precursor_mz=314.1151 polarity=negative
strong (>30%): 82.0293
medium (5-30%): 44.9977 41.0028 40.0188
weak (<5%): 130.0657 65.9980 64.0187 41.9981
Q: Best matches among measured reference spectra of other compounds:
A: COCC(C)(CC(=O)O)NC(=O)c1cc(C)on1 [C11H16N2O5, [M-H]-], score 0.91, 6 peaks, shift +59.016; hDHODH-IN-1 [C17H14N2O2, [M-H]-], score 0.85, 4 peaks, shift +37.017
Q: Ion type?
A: [M+HCOO]-
Q: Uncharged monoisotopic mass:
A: 269.1164
Q: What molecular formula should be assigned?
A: C15H15N3O2
Q: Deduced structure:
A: Cc1ccc2[nH]c(C(=O)NCc3cc(C)on3)cc2c1
Q: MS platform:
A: Orbitrap ID-X
Q: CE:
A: NCE 60
